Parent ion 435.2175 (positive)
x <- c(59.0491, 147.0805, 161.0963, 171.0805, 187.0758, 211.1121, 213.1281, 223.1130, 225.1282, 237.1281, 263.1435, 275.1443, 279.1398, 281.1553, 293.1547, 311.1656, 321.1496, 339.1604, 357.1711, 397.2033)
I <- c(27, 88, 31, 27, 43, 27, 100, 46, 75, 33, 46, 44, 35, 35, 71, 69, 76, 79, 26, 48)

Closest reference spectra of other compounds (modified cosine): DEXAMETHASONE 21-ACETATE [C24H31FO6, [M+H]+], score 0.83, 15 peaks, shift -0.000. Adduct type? [M+H]+. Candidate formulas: C24H31FO6 (-0.6 ppm), C19H31F5O5 (+2.4 ppm), C15H31ClN10OS (+2.5 ppm), C19H32ClF5N2O (-4.9 ppm); 69 CHNOPSFCl formulas within 5 ppm. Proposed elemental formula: C24H31FO6. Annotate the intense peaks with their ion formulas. 339.1604 C18H24FO5+; 321.1496 C18H22FO4+; 225.1282 C13H18FO2+; 213.1281 C12H18FO2+; 147.0805 C10H11O+. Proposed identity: Triamcinolone acetonide. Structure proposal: CC1(C)OC2CC3C4CCC5=CC(=O)C=CC5(C)C4(F)C(O)CC3(C)C2(C(=O)CO)O1. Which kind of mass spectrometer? Orbitrap ID-X. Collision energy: NCE 20.
